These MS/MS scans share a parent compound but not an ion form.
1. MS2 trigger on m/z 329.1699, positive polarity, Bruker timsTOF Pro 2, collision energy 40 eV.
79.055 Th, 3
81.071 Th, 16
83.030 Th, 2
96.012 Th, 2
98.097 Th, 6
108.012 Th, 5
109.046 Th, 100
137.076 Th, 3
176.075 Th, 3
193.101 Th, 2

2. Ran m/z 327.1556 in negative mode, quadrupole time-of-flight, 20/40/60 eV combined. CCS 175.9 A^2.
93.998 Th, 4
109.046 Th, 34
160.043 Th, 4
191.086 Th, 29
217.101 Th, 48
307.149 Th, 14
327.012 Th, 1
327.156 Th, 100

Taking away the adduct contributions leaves 328.1626 from 329.1699 as [M+H]+, 328.1629 from 327.1556 as [M-H]-.
Formula	C16H25FN2O2S
Fragments	from the [M-H]- precursor, 307.149 C16H23N2O2S-; 217.101 C9H17N2O2S-; 191.086 C7H15N2O2S-; 160.043 C6H10NO2S-; 109.046 C7H6F-
Name	N-[2-({[1-(2-fluorophenyl)propan-2-yl]amino}methyl)cyclopentyl]methanesulfonamide
Smiles	CC(Cc1ccccc1F)NCC1CCCC1NS(C)(=O)=O
